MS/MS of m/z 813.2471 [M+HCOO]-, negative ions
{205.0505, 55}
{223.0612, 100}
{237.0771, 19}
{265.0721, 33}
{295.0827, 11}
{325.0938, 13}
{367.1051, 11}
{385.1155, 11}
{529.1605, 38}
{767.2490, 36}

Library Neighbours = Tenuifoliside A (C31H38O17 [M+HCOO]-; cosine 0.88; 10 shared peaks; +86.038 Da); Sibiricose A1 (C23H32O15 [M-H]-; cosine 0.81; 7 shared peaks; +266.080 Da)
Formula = C35H44O19
Fragments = 385.1155 C17H21O10-, 367.1051 C17H19O9-, 325.0938 C15H17O8-, 295.0827 C14H15O7-, 265.0721 C13H13O6-, 237.0771 C12H13O5-, 223.0612 C11H11O5-, 205.0505 C11H9O4-
Class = Cinnamic acids and derivatives
Np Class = Shikimates and Phenylpropanoids / Lignans
Name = Tenuifoliside C
Smiles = C(=O)(C=Cc1cc(OC)c(OC)c(OC)c1)OC1C(O)C(CO)OC1(CO)OC1OC(COC(=O)C=Cc2cc(OC)c(O)c(OC)c2)C(O)C(O)C1O
Main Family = Polygalaceae
Instrument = Orbitrap ID-X
Collision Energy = 20% (normalized)
